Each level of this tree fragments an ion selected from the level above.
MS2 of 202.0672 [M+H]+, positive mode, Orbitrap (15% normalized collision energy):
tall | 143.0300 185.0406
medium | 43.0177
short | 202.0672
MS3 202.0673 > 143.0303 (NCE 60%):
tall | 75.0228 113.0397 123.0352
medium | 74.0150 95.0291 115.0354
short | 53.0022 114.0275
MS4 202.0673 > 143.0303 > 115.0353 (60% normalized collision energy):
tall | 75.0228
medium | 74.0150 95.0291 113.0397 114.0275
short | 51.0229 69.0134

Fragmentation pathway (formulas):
C9H10F2NO2+ -(C2H5NO)-> C7H5F2O+ -(CO)-> C6H5F2+
Question: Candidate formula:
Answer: C9H9F2NO2
Question: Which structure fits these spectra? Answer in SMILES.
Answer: NC(CC(=O)O)c1ccc(F)cc1F
